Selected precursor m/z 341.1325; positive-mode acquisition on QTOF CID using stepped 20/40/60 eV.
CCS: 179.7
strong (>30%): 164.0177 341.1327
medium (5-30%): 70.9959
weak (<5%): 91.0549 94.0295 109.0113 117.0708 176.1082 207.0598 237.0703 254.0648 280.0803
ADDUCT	[M+H]+
FORMULA	C19H20N2O2S
FRAGMENTS	164.0177 C8H6NOS+
GROUPS	tertiary amine, benzene ring, morpholine, furan, thiazole
SMILES	c1ccc(CC2CN(Cc3csc(-c4ccoc4)n3)CCO2)cc1
